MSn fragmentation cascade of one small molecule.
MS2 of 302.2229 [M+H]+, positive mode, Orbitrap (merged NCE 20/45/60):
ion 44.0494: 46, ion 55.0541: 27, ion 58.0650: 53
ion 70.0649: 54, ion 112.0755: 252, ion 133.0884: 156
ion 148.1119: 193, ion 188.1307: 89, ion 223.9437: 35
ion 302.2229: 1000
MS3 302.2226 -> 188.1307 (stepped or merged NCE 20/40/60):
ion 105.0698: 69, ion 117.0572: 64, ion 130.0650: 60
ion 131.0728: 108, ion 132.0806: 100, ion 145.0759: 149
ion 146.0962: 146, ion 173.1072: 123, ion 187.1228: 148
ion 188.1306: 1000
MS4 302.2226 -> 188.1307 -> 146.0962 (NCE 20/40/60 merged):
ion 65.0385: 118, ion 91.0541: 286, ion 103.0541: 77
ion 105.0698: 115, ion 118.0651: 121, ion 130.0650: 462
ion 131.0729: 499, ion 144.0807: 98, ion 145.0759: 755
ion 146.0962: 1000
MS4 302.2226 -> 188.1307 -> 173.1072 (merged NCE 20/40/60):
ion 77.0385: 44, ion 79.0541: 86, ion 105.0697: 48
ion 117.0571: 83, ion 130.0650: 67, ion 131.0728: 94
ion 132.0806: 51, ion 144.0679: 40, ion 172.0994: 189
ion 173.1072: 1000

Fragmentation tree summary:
C18H28N3O+ -(C6H12NO)-> C12H16N2+ -(C2H4N)-> C10H12N+
C18H28N3O+ -(C6H12NO)-> C12H16N2+ -(CH3)-> C11H13N2+
{"formula": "C18H27N3O", "smiles": "CN1CC(CN2CCN(c3cccc(C)c3C)CC2)CC1=O"}
